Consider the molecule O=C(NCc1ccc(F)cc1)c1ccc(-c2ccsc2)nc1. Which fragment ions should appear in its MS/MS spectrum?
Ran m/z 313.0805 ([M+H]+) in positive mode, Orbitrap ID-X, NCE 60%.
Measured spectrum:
313.080 / 11 C17H14FN2OS+, 217.043 / 28 C11H9N2OS+, 215.027 / 10 C11H7N2OS+, 205.043 / 20 C10H9N2OS+, 193.019 / 12, 190.032 / 100 C10H8NOS+, 178.032 / 12, 162.037 / 76 C9H8NS+, 161.029 / 43 C9H7NS+, 135.026 / 14, 109.045 / 93 C7H6F+, 96.044 / 14
